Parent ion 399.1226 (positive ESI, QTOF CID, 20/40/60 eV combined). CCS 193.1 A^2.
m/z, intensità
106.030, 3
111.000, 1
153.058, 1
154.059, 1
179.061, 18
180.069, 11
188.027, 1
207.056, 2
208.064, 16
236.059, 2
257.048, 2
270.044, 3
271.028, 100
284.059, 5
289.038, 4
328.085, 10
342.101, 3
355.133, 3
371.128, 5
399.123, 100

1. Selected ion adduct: [M+H]+
2. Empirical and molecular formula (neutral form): C20H19ClN4O3
3. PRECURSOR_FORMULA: C20H20ClN4O3+
4. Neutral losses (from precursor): CO (carbon monoxide) to 371.128
5. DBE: 13
6. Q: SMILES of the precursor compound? CN1CCCN(C(=O)c2cc(-c3ccco3)n(-c3ccc(Cl)cc3)n2)CC1=O
7. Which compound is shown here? 4-[1-(4-chlorophenyl)-5-(furan-2-yl)-1H-pyrazole-3-carbonyl]-1-methyl-1,4-diazepan-2-one
